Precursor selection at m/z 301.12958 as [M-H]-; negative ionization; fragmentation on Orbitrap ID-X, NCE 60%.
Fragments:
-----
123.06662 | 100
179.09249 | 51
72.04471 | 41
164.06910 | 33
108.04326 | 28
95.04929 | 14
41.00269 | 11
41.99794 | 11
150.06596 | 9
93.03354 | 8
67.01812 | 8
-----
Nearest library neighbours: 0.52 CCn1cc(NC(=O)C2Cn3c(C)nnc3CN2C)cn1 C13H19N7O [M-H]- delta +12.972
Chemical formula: C15H18N4O3
What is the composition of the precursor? C15H17N4O3-
For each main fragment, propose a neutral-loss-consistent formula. 179.09249 C8H11N4O-, 164.06910 C7H8N4O-, 123.06662 C5H7N4-, 108.04326 C4H4N4-, 72.04471 C3H6NO-
Please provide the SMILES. C1(C)Cc2c(NC(=O)c3cc(C)oc3C)nn(C)c2NC1=O
